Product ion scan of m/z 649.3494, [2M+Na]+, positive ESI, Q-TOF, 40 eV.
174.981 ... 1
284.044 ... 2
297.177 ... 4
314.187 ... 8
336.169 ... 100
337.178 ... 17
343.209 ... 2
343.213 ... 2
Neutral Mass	313.1790
Formula	C18H23N3O2
Fragments	336.169 C18H23N3NaO2+
Smiles	Cc1occc1CNc1ccc(C(=O)N2CCCC(C)C2)cn1
